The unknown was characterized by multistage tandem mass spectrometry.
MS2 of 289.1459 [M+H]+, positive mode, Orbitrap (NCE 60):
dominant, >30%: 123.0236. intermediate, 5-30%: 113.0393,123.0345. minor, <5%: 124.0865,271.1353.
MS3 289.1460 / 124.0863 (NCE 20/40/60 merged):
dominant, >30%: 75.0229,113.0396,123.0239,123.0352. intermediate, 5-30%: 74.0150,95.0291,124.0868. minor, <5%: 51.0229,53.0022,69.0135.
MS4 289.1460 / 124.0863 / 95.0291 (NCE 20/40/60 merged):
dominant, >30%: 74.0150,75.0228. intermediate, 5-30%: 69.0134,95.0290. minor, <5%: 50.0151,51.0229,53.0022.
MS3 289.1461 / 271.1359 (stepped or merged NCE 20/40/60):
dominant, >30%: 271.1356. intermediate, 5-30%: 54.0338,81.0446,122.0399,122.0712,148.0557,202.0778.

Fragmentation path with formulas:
C15H18FN4O+, minus C9H8FNO gives C6H10N3+
C15H18FN4O+, minus H2O gives C15H16FN4+
1. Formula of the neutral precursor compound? C15H17FN4O
2. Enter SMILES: Cn1ccnc1N1CCN(C(=O)c2ccc(F)cc2)CC1
